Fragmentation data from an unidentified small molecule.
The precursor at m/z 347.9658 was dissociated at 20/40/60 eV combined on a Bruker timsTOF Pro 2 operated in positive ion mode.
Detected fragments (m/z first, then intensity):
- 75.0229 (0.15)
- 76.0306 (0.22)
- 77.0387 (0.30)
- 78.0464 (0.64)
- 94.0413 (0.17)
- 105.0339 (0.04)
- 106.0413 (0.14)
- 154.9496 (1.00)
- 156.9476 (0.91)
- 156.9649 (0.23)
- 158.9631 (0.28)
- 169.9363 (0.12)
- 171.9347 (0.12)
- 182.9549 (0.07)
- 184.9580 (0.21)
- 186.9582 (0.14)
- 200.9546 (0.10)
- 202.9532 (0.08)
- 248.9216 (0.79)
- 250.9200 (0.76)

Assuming [M+H]+, what neutral mass results? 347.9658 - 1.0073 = 346.9585 Da.
The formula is C10H10BrN3O4S (+2.8 ppm, RDBE 7).
Observed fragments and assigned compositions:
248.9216 C7H6BrO3S+, loss of C3H5N3O
156.9649 C6H6Br+, loss of C4H5N3O4S
154.9496 C6H4Br+, loss of C4H7N3O4S
78.0464 C6H6+, loss of C4H5BrN3O4S
77.0387 C6H5+, loss of C4H6BrN3O4S; phenyl
Substructure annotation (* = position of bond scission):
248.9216 *S(=O)(=O)c1cc(Br)ccc1OC
156.9649 *c1ccc(Br)cc1*
154.9496 *c1ccc(Br)cc1*
Conclusion: 5-bromo-2-methoxy-N-(5-methyl-1,2,4-oxadiazol-3-yl)benzene-1-sulfonamide, C10H10BrN3O4S, COc1ccc(Br)cc1S(=O)(=O)Nc1noc(C)n1.
